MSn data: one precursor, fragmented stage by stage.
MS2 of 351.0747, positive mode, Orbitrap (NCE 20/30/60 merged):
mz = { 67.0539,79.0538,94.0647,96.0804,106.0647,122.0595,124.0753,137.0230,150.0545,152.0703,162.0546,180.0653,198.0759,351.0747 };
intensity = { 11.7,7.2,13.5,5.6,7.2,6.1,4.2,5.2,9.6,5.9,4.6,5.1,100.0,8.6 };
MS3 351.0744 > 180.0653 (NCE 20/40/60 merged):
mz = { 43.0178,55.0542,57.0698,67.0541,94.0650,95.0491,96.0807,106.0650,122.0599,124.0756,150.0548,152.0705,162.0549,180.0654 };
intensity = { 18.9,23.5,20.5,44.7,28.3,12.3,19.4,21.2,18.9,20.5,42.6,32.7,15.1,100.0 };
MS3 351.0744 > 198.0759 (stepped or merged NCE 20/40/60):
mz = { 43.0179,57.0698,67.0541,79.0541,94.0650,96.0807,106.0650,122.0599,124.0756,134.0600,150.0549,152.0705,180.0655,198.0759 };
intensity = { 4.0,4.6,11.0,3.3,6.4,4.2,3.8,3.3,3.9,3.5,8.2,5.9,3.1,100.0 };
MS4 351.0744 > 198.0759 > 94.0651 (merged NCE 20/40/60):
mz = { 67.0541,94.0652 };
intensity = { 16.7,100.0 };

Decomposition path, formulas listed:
C16H16ClN2O5+ -(C7H6ClNO2)-> C9H10NO3+
- So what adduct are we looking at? [M+H]+
- Based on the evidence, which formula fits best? C16H15ClN2O5
- Molecular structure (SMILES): O=C(Nc1cc2c(cc1Cl)OCO2)c1coc(C2CCOCC2)n1
